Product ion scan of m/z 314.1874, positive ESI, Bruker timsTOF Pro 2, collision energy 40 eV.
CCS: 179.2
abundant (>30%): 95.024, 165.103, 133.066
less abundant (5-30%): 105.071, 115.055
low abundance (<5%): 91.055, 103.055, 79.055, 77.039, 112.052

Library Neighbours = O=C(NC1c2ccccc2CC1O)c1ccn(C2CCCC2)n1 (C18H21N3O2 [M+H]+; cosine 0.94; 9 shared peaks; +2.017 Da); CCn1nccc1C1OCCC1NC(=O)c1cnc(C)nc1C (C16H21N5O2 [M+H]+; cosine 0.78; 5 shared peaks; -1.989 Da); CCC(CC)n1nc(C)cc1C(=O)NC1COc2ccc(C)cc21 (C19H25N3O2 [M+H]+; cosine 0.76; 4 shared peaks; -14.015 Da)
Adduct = [M+H]+
Neutral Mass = 313.1790
Formula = C18H23N3O2
Fragments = 165.103 C9H13N2O+; 133.066 C9H9O+; 95.024 C4H3N2O+
Diagnostic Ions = 91.055 = benzyl/tropylium, 77.039 = phenyl
Smiles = CCC(CC)n1ccc(C(=O)NC2c3ccccc3CC2O)n1
